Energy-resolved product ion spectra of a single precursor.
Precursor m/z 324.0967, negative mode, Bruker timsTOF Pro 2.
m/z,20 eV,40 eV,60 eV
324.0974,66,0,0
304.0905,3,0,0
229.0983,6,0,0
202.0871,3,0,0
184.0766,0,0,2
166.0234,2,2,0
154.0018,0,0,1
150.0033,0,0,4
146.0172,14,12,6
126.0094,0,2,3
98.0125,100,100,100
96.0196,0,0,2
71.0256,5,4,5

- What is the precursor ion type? [M-H]-
- What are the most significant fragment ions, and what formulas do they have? 146.0172 C4H2F2N3O-
- what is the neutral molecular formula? C15H14F3N3O2
- Structure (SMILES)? O=C(NCc1nc(C(F)(F)F)no1)C1CCCc2ccccc21
- What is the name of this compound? N-{[3-(trifluoromethyl)-1,2,4-oxadiazol-5-yl]methyl}-1,2,3,4-tetrahydronaphthalene-1-carboxamide
